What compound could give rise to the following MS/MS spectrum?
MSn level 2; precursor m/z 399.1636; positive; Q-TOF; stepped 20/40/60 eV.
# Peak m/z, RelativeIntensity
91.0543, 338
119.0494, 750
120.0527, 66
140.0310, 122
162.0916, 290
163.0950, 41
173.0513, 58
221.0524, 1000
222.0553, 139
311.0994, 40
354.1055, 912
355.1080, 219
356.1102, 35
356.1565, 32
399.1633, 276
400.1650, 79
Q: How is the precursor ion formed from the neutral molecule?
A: [M+H]+
Q: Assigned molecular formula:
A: C21H20F2N4O2
Q: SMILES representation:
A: CCNC(=O)c1cccc(CNC(=O)c2nn(-c3c(F)cccc3F)cc2C)c1
